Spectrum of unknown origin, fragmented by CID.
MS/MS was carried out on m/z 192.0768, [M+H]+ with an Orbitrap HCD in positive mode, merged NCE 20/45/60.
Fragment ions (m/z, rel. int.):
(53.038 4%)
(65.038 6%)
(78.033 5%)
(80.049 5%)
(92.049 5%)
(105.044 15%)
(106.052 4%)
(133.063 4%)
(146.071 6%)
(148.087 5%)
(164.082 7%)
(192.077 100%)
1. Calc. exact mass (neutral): 191.0695
2. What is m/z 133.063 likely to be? C7H7N3+
3. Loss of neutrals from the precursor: CO (carbon monoxide) to 164.082, CO2 (carbon dioxide) to 148.087, CH2O2 (formic acid (or H2O + CO)) to 146.071
4. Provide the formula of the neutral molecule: C9H9N3O2
5. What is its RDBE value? 7
6. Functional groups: carboxylic acid; pyridine; pyrazole
7. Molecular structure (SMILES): Cc1cc(C(=O)O)c2cnn(C)c2n1
